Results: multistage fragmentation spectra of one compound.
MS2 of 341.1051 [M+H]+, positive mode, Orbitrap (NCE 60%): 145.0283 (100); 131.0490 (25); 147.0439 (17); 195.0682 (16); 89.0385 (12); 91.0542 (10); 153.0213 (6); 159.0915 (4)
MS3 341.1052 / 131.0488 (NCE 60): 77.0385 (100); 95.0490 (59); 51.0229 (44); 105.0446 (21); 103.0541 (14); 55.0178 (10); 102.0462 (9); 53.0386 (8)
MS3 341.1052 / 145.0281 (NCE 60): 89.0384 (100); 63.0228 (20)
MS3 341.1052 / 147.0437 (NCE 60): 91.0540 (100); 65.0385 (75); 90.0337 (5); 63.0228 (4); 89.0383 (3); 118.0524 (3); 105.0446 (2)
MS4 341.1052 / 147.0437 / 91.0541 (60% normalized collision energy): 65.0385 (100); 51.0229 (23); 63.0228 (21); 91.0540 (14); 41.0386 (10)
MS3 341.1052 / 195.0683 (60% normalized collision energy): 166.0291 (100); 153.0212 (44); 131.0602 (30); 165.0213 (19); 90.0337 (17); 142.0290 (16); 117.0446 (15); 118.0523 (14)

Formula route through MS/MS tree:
C19H18ClN2O2+, minus C10H13ClN2 gives C9H5O2+
C19H18ClN2O2+, minus C10H11ClN2 gives C9H7O2+, minus C2O2 gives C7H7+
C19H18ClN2O2+, minus C9H6O2 gives C10H12ClN2+
FORMULA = C19H17ClN2O2
SMILES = O=C(Nc1cccc(Cl)c1N1CCCC1)c1cc2ccccc2o1
